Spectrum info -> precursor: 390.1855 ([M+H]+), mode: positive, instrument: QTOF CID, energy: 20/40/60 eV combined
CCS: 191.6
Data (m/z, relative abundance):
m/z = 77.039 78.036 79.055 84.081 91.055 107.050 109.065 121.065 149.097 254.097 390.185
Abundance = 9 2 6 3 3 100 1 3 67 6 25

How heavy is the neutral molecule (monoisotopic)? 389.1773. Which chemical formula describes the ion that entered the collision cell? C20H28N3O3S+. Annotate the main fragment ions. 149.097 C10H13O+; 107.050 C7H7O+; 91.055 C7H7+; 79.055 C6H7+; 77.039 C6H5+. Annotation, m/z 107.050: C7H7O+. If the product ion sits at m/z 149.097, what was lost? C10H15N3O2S. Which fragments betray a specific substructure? 91.055 = benzyl/tropylium, 84.081 = tetrahydropyridinium (piperidine type), 77.039 = phenyl. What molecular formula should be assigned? C20H27N3O3S. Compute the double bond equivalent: 9. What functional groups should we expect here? aniline nitrogen, sulfonamide, benzene ring, pyridine, piperidine. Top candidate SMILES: CC(C)Oc1ccccc1CNc1ncccc1S(=O)(=O)N1CCCCC1.
